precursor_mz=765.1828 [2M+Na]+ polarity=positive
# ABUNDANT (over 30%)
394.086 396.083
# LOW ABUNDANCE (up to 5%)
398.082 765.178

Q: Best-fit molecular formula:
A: C17H22ClNO4S
Q: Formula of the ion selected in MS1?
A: C34H44Cl2N2NaO8S2+
Q: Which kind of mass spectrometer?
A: Bruker timsTOF Pro 2
Q: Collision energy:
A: stepped 20/40/60 eV
Q: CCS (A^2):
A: 267.9
